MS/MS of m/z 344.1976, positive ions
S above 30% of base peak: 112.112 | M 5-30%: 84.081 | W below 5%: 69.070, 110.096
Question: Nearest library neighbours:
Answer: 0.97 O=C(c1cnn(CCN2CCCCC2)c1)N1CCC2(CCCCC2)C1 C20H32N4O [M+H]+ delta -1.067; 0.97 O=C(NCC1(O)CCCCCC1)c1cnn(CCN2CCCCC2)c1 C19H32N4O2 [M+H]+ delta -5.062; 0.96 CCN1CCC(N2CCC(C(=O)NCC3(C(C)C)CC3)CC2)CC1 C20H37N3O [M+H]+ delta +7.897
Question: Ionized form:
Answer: [M+H]+
Question: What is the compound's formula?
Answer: C19H25N3O3
Question: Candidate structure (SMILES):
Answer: C(C)N1CCC(N(C(=O)c2cc(C)no2)c2ccccc2OC)CC1
Question: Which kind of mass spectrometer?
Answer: Bruker timsTOF Pro 2
Question: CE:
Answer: 40 eV
Question: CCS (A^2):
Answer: 180.1
